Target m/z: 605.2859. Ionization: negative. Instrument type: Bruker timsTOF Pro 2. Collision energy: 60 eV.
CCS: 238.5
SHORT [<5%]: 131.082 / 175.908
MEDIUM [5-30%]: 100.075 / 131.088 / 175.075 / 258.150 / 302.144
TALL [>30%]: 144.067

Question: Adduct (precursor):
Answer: [2M-H]-
Question: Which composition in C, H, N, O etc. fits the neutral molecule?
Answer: C17H21NO4
Question: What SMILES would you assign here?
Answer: O=C(O)CC1CN(C(=O)C2CCCc3ccccc32)CCO1
Question: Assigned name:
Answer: 2-[4-(1,2,3,4-tetrahydronaphthalene-1-carbonyl)morpholin-2-yl]acetic acid
